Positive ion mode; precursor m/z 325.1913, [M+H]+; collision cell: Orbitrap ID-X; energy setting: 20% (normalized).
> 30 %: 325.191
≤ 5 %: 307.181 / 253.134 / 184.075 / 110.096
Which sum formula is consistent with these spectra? C20H24N2O2
Annotated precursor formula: C20H25N2O2+
Determine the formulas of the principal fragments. 307.181 C20H23N2O+
Chemical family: Alkaloids and derivatives > Cinchona alkaloids
What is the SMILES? C=CC1CN2CCC1CC2C(O)c1ccnc2ccc(OC)cc12
Reported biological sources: Cinchona calisaya, Cinchona pubescens, Cinchona officinalis, Ciliosemina pedunculata and others
